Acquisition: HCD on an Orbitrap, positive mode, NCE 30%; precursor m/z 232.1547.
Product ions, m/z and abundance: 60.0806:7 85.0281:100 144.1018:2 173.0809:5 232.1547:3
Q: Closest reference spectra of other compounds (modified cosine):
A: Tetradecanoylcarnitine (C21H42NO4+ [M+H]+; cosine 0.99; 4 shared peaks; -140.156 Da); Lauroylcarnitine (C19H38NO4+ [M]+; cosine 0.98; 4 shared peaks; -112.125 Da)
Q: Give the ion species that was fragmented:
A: [M]+
Q: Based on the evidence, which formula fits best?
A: C11H22NO4+
Q: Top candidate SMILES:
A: OC(=O)CC(C[N+](C)(C)C)OC(=O)C(C)C
Q: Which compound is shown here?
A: Isobutyryl-L-carnitine
